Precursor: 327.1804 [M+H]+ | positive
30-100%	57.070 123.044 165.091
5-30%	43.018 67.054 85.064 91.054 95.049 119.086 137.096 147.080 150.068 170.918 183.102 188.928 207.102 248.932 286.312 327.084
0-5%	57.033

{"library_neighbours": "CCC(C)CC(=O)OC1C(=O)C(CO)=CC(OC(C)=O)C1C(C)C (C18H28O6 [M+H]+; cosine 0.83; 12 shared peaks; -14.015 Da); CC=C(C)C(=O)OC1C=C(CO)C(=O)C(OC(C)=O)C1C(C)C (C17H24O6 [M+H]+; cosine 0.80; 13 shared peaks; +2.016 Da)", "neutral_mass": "326.1729", "candidate_formulas": "C17H26O6 (+0.6 ppm), C11H19FN10O (+1.2 ppm), C18H30OS2 (-2.1 ppm), C11H27FN6S2 (+2.6 ppm), C10H24ClFN8O (-4.4 ppm); 18 CHNOPSFCl formulas within 5 ppm", "formula": "C17H26O6", "fragments": "165.091 C10H13O2+, 123.044 C7H7O2+, 95.049 C6H7O+, 85.064 C5H9O+, 57.070 C4H9+", "smiles": "C1(=O)C(CO)=CC(OC(C)=O)C(C(C)C)C1OC(=O)CC(C)C", "name": "[5-acetyloxy-3-(hydroxymethyl)-2-oxo-6-propan-2-ylcyclohex-3-en-1-yl] 3-methylbutanoate", "instrument": "Orbitrap ID-X", "collision_energy": "merged NCE 20/30/60"}
